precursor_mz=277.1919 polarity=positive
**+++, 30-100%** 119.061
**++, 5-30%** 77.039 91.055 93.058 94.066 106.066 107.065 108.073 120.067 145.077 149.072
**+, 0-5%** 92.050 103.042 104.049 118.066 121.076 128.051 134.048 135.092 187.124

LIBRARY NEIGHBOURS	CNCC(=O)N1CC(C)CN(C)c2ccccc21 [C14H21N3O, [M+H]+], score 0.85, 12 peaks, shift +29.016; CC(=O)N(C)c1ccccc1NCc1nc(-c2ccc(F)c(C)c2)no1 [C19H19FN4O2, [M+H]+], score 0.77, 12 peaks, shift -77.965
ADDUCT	[M+H]+
CANDIDATE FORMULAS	C16H24N2O2 (+3.1 ppm), C11H25ClN6 (+6.2 ppm), C13H28N2O2S (-9.1 ppm); 8 CHNOPSFCl formulas within 10 ppm
FORMULA	C16H24N2O2
SMILES	CCOCC(=O)Nc1ccccc1N(C)C1CCCC1
NAME	N-{2-[cyclopentyl(methyl)amino]phenyl}-2-ethoxyacetamide
INSTRUMENT	Bruker timsTOF Pro 2
COLLISION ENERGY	60 eV
CCS	166.2
